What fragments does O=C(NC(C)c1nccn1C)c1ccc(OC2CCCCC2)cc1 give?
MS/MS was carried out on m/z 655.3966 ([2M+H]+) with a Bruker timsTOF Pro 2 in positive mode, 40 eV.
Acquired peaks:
328.2028(100) <C19H26N3O2+>, 204.1162(3), 203.1103(3), 121.0292(2) <C7H5O2+>, 109.0759(14) <C6H9N2+>
Ion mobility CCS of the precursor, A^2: 266.4
